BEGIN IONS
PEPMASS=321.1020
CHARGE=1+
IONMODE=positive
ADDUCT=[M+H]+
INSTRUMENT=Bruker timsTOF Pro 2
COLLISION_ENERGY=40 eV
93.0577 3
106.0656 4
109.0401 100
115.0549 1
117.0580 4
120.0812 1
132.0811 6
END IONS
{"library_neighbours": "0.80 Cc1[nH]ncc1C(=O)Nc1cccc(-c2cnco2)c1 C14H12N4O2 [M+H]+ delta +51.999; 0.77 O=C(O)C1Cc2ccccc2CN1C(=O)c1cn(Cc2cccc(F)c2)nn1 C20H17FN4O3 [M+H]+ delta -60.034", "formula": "C14H16N4O3S", "fragments": "109.0401 C5H5N2O+", "smiles": "Cc1cc(C(=O)N2CC(S(=O)(=O)Nc3ccccc3)C2)[nH]n1"}
